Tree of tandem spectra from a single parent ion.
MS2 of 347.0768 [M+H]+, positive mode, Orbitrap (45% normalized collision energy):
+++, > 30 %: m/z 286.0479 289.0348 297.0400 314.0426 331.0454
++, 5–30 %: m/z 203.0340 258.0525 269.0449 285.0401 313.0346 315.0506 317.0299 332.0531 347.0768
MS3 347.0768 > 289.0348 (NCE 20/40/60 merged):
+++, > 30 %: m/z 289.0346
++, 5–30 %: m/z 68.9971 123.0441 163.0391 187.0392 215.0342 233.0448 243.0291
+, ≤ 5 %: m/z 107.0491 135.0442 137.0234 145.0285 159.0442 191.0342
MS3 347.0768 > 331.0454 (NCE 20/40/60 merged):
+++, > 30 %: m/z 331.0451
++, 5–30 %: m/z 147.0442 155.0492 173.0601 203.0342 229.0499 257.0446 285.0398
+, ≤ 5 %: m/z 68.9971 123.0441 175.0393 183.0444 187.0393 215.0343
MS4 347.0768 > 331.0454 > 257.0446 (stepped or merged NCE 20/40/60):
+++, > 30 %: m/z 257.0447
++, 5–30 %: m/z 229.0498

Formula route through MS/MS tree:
C17H15O8+ -(C3H6O)-> C14H9O7+
C17H15O8+ -(CH4)-> C16H11O8+ -(C2H2O3)-> C14H9O5+
{"formula": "C17H14O8", "class": "O-methylated flavonoids", "name": "Axillarin", "smiles": "COc1c(O)cc2oc(-c3ccc(O)c(O)c3)c(OC)c(=O)c2c1O"}
